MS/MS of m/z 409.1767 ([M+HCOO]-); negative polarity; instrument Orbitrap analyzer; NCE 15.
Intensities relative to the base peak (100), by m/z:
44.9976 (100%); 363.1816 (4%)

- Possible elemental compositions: C22H24N2O3 (-0.5 ppm), C10H24F4N8S (+1.2 ppm), C15H21FN8O2 (+3.7 ppm); 30 CHNOPSFCl formulas within 5 ppm
- Formula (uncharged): C22H24N2O3
- Substructure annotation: amide; methoxy; benzene ring
- What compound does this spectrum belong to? N-[4-(5-methoxy-1,3-benzoxazol-2-yl)benzyl]cyclohexanecarboxamide
- Please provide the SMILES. COc1ccc2oc(-c3ccc(CNC(=O)C4CCCCC4)cc3)nc2c1
